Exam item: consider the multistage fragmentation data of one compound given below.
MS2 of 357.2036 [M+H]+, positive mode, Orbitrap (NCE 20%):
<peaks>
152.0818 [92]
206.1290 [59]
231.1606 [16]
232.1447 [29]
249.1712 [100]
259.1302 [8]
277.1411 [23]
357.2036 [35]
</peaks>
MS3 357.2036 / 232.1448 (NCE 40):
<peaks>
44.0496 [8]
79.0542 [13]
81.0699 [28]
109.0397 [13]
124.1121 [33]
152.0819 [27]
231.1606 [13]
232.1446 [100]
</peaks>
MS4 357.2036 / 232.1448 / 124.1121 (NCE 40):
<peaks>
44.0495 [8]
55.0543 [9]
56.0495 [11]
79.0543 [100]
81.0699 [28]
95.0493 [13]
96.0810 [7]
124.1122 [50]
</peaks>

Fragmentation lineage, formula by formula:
C18H25N6O2+, minus C5H7N3O gives C13H18N3O+, minus C5H4N2O gives C8H14N+
Neutral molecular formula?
C18H24N6O2
Please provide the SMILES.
Cc1cn[nH]c1C(=O)N1CCN(C(=O)c2[nH]ncc2C)C2CCCCC21
